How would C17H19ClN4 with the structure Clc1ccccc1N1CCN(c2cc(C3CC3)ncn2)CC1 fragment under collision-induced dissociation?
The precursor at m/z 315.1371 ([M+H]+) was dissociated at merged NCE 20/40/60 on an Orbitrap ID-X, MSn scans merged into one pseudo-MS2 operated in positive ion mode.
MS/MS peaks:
ABUNDANT [30-100%]: 121.0759 [C7H9N2+], 135.0915, 162.1025 [C9H12N3+], 315.1370 [C17H20ClN4+]
LESS ABUNDANT [5-30%]: 65.0385, 91.0541, 92.0494 [C6H6N+], 93.0572 [C6H7N+], 108.0807, 118.0650 [C8H8N+], 134.0838 [C8H10N2+]
LOW ABUNDANCE [0-5%]: 117.0572 [C8H7N+]
